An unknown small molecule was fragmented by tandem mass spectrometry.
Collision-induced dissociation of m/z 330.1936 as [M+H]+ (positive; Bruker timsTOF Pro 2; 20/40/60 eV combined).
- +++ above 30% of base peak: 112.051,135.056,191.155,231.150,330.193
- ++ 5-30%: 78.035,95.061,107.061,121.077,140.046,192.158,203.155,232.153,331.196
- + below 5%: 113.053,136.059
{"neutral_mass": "329.1852", "precursor_ion": "C17H24N5O2+", "fragments": "231.150 C14H19N2O+, 191.155 C12H19N2+, 135.056 C7H7N2O+, 112.051 C4H6N3O+, 107.061 C6H7N2+", "formula": "C17H23N5O2", "rdbe": "9", "groups": "amide, pyridine", "smiles": "Cn1cnn(CC(=O)N(CC2CCCCC2)c2ccccn2)c1=O"}
